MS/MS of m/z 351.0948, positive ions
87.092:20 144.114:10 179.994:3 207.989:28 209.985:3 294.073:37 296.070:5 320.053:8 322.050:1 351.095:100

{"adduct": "[M+H]+", "candidate_formulas": "C15H18N4O2S2 (+1.2 ppm), C15H13ClF2N6 (+4.8 ppm), C15H12F6N2O (+6.1 ppm), C11H15F5N2O5 (-7.4 ppm); 118 CHNOPSFCl formulas within 10 ppm", "formula": "C15H18N4O2S2", "precursor_ion": "C15H19N4O2S2+", "fragments": "294.073 C13H16N3OS2+, 207.989 C9H6NOS2+, 87.092 C4H11N2+", "smiles": "CNC(=O)N1CCN(C(=O)Cc2csc(-c3ccsc3)n2)CC1", "instrument": "Bruker timsTOF Pro 2", "collision_energy": "20 eV", "ccs": "170.6"}
